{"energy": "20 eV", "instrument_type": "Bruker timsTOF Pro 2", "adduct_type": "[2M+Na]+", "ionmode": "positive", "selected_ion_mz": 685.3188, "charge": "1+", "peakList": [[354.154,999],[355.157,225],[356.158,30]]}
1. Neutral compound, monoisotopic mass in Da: 331.1644
2. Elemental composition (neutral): C16H21N5O3
3. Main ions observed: 354.154 C16H21N5NaO3+
4. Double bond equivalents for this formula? 9
